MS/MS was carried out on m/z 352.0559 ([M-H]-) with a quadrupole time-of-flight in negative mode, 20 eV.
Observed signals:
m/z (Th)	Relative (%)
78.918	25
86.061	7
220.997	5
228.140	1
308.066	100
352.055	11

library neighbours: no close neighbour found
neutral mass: 353.0627
formula: C16H20BrNO3
smiles: CC(C)(C(=O)O)C(=O)NC1CCCCc2cc(Br)ccc21
